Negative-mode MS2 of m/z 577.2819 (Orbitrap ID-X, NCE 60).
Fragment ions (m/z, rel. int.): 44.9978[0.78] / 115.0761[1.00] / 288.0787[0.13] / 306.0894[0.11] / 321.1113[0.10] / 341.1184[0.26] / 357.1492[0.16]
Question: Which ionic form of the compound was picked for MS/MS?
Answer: [M+HCOO]-
Question: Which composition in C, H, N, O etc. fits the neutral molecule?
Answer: C30H41FO7
Question: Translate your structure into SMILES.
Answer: CC(C)(C)CC(=O)OCC(=O)C12OC(C)(C)OC1CC1C3CCC4=CC(=O)C=CC4(C)C3(F)C(O)CC12C
Question: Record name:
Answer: Triamcinolone hexacetonide
